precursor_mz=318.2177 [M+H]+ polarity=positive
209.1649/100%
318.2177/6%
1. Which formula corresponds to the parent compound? C18H27N3O2
2. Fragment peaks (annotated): 209.1649 C12H21N2O+
3. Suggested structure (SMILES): Cc1cccnc1OCC1CCN(C2CCCCNC2=O)CC1
4. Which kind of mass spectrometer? Orbitrap ID-X
5. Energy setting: NCE 15
